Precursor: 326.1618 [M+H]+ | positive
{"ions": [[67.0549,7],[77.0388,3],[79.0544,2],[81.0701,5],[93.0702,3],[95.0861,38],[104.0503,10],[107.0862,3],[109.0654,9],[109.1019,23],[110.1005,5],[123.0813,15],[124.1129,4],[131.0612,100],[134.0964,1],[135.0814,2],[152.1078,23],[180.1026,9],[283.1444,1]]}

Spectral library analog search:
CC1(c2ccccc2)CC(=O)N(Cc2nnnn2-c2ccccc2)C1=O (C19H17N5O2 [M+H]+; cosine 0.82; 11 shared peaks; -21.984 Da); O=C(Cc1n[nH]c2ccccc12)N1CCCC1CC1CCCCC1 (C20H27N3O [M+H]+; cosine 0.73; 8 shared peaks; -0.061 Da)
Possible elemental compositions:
C17H19N5O2 (+2.0 ppm), C12H20ClN9 (+4.6 ppm), C14H29ClNO3P (-8.7 ppm); 31 CHNOPSFCl formulas within 10 ppm
Give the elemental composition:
C17H19N5O2
Which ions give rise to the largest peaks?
180.1026 C10H14NO2+, 152.1078 C9H14NO+, 123.0813 C8H11O+, 109.1019 C8H13+, 109.0654 C7H9O+, 104.0503 C7H6N+, 95.0861 C7H11+, 67.0549 C5H7+
Translate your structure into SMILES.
O=C1CC2(CCCCC2)C(=O)N1Cc1nnnn1-c1ccccc1
Which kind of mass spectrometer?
Bruker timsTOF Pro 2
Energy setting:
40 eV
CCS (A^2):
176.0
